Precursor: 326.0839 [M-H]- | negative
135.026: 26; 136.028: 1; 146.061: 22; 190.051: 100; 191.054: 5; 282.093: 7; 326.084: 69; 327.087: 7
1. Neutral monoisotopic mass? 327.0907
2. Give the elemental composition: C18H14FNO4
3. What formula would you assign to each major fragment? 282.093 C17H13FNO2-, 190.051 C10H8NO3-, 146.061 C9H8NO-, 135.026 C8H4FO-
4. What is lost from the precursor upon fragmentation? CO2 (carbon dioxide) to 282.093
5. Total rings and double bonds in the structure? 12
6. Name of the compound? 5-(7-fluoro-1-benzofuran-2-amido)-2,4-dimethylbenzoic acid
7. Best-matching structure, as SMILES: Cc1cc(C)c(C(=O)O)cc1NC(=O)c1cc2cccc(F)c2o1
8. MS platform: Bruker timsTOF Pro 2
9. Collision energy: 20 eV
10. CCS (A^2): 177.9
